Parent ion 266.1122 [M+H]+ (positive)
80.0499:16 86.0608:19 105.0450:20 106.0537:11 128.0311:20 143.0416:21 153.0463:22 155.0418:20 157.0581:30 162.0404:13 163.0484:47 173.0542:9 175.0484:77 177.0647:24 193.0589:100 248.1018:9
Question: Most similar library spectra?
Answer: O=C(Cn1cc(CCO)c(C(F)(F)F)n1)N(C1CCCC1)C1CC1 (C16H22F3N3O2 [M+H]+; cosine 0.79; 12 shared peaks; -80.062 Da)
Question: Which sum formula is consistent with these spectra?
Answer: C10H14F3N3O2
Question: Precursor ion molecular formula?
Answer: C10H15F3N3O2+
Question: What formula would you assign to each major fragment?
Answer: 193.0589 C7H8F3N2O+, 177.0647 C9H9N2O2+, 175.0484 C7H6F3N2+, 163.0484 C6H6F3N2+, 153.0463 C7H6FN2O+
Question: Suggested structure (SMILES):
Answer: CCNC(=O)Cn1cc(CCO)c(C(F)(F)F)n1
Question: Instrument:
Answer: Bruker timsTOF Pro 2
Question: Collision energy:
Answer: 40 eV
